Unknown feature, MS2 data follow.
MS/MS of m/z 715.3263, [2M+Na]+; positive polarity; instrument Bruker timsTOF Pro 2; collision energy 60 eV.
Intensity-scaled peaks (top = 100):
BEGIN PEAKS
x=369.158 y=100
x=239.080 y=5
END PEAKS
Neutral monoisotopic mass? 346.1681
Which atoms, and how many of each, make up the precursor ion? C44H44N4NaO4+
Fragment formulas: 369.158 C22H22N2NaO2+, 239.080 C12H12N2NaO2+
What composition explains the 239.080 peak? C12H12N2NaO2+
Chemical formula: C22H22N2O2
Can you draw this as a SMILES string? C=C1c2ccccc2C(=O)N1CC(=O)N(C)C1CCCc2ccccc21
